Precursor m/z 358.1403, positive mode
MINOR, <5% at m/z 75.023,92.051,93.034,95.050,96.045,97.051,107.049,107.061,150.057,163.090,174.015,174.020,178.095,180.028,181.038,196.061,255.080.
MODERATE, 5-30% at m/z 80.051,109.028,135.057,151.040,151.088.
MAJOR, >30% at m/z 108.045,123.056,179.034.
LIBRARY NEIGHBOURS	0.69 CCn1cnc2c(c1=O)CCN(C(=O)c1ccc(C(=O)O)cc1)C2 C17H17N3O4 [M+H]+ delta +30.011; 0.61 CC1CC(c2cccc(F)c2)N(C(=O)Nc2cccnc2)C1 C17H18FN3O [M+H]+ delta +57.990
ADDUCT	[M+H]+
FORMULA	C18H19N3O5
RDBE	11
GROUPS	carboxylic acid; amide; benzene ring; pyrimidine
SMILES	C(=O)(O)COc1cccc(C(=O)N2CCc3ncnc(OCC)c3C2)c1
INSTRUMENT	Bruker timsTOF Pro 2
COLLISION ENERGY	40 eV
CCS	180.2
